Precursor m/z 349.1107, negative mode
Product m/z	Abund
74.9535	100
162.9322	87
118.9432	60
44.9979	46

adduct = [M+Cl]-
formula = C13H22N4O3S
smiles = Cn1cc(S(=O)(=O)NCC2(N3CCOCC3)CCC2)cn1
instrument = Orbitrap ID-X, MSn scans merged into one pseudo-MS2
collision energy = merged NCE 15/20/40/60
